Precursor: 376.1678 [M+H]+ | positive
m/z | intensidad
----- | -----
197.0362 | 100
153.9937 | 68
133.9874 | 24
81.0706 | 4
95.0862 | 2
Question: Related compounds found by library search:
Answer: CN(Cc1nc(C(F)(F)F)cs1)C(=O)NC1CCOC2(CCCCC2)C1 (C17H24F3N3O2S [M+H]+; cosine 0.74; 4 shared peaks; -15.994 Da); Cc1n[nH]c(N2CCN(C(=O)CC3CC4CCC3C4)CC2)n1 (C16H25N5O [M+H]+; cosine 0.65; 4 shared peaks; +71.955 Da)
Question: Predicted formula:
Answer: C17H24F3N3OS
Question: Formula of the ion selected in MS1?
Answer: C17H25F3N3OS+
Question: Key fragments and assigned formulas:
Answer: 197.0362 C6H8F3N2S+, 153.9937 C4H3F3NS+, 133.9874 C4H2F2NS+, 81.0706 C6H9+
Question: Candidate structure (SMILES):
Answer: CN(Cc1nc(C(F)(F)F)cs1)C(=O)NC1CCCC12CCCCC2
Question: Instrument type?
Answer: Bruker timsTOF Pro 2
Question: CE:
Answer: 20/40/60 eV combined
Question: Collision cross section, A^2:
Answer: 186.9
